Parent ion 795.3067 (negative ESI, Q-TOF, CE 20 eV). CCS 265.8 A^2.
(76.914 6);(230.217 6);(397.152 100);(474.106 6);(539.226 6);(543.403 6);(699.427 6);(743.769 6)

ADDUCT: [2M-H]-
FORMULA: C18H21F3N4O3
